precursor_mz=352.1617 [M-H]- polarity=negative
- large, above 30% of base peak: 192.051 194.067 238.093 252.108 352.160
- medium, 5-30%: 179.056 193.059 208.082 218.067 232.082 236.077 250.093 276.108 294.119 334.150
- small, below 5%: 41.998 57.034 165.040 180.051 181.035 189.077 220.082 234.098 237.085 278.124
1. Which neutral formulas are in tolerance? C10H24ClN9O3 (-0.2 ppm), C15H23N5O5 (-2.7 ppm), C11H19F4N9 (-2.8 ppm), C21H21F2N3 (-3.9 ppm), C15H29ClFN3OS (-4.0 ppm); 21 CHNOPSFCl formulas within 5 ppm
2. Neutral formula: C15H23N5O5
3. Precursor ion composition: C15H22N5O5-
4. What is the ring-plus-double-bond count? 7
5. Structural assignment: C=CCOCC(O)Cn1c(NCC(C)O)nc2c1c(=O)[nH]c(=O)n2C
6. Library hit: 7-(3-(allyloxy)-2-hydroxypropyl)-8-((2-hydroxypropyl)amino)-3-methyl-1H-purine-2,6(3H,7H)-dione
7. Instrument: Orbitrap ID-X
8. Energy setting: 30% (normalized)
